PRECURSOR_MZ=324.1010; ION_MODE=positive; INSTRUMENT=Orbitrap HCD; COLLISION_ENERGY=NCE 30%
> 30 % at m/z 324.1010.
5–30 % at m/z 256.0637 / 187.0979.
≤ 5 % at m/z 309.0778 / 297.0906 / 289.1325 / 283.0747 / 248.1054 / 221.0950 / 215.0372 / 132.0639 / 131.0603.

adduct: [M+H]+
formula: C17H14ClN5
groups: benzene ring, imidazole, pyrazole, pyrimidine, aryl chloride
smiles: Cc1cc(-n2ccnc2)n2nc(C)c(-c3ccc(Cl)cc3)c2n1
